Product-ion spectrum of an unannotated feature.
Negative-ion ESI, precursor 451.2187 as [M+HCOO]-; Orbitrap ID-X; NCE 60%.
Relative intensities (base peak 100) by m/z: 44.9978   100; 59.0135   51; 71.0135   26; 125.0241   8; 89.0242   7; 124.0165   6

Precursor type [M+HCOO]-; M(neutral) = 451.2187 - 44.9982 = 406.2205 Da.
Candidates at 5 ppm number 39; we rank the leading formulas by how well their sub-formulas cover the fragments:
C19H34O9 +0.5 ppm, 100%
C20H38O4S2 -1.6 ppm, 100%
C20H30N4O5 -2.8 ppm, 100%
C16H26N10O3 +3.8 ppm, 100%
Tie-break: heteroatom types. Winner C19H34O9 (+0.5 ppm, RDBE 3); runner-up C20H38O4S2 needs more element kinds.
Consistent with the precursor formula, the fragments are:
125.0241 C6H5O3-, loss of C14H30O8
124.0165 C6H4O3-, loss of C14H31O8
89.0242 C3H5O3-, loss of C17H30O8
71.0135 C3H3O2-, loss of C17H32O9
59.0135 C2H3O2-, loss of C18H32O9; acetate or sugar cross-ring ion
44.9978 CHO2-, loss of C19H34O9
Explained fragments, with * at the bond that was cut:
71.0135 *C(O)C(*)CO
Everything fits CC(O)C=CC1(O)C(C)C(OC2OC(CO)C(O)C(O)C2O)C(O)CC1(C)C, a C19H34O9 molecule.
Caveat: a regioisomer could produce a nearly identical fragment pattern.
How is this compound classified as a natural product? Terpenoids; Apocarotenoids; Megastigmanes
Family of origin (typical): Annonaceae
